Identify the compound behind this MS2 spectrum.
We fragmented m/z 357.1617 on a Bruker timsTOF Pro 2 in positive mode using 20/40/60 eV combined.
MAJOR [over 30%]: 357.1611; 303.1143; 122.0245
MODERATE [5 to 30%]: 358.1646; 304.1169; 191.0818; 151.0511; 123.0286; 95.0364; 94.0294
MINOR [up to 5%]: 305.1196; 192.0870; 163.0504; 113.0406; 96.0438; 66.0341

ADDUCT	[M+H]+
FORMULA	C20H21FN2O3
SMILES	O=C(c1ccnc(OC2CCC2)c1)N1CCC(Oc2cccc(F)c2)C1
